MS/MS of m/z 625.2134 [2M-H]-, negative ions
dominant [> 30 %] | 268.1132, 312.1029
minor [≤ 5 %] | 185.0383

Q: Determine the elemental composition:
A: C13H19N3O4S
Q: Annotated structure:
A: CC1CN(S(=O)(=O)c2ccc(N(C)C)nc2)CC1C(=O)O
Q: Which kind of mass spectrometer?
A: Bruker timsTOF Pro 2
Q: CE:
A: 40 eV
Q: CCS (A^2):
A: 242.1
